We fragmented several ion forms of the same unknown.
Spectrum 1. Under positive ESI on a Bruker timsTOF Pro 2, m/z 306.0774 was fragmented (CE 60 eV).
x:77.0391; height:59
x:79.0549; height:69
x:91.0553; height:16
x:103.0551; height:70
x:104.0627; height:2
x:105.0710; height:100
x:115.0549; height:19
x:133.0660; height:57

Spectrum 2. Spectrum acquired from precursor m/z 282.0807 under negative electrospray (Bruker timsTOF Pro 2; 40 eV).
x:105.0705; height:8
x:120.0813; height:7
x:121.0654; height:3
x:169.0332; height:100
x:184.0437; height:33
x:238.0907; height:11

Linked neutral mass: 283.0882 from 306.0774 as [M+Na]+; 283.0880 from 282.0807 as [M-H]-
formula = C13H17NO4S
fragments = from the [M+Na]+ precursor, 105.0710 C8H9+, 103.0551 C8H7+, 91.0553 C7H7+, 79.0549 C6H7+, 77.0391 C6H5+
smiles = CCc1cccc(S(=O)(=O)N2CCC(C(=O)O)C2)c1
